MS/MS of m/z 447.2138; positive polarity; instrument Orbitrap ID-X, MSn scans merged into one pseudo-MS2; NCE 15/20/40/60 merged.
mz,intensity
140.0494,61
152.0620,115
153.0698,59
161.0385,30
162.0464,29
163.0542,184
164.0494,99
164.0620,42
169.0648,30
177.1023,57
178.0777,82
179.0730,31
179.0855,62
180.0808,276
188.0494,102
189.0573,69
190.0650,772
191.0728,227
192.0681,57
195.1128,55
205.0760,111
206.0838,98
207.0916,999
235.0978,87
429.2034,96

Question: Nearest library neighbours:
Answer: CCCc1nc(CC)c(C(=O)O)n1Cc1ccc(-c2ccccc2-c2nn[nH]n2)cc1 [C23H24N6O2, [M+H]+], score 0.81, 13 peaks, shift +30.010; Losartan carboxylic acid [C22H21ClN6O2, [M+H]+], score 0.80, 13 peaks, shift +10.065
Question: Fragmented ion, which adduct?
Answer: [M+H]+
Question: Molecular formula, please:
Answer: C24H26N6O3
Question: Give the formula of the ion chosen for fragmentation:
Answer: C24H27N6O3+
Question: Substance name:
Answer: Olmesartan
Question: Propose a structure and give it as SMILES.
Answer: CCCc1nc(C(C)(C)O)c(C(=O)O)n1Cc1ccc(-c2ccccc2-c2nn[nH]n2)cc1
